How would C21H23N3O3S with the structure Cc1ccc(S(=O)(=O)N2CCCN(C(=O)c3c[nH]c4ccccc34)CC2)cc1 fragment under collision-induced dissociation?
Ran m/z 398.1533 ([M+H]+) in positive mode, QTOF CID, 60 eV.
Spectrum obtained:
144.0448=1.00 C9H6NO+
116.0498=0.30 C8H6N+
99.0919=0.19 C5H11N2+
91.0543=0.13 C7H7+
89.0389=0.07 C7H5+
155.0166=0.05 C7H7O2S+
255.1165=0.05
70.0652=0.03 C4H8N+
85.0760=0.02
68.0497=0.02 C4H6N+
CCS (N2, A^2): 193.0
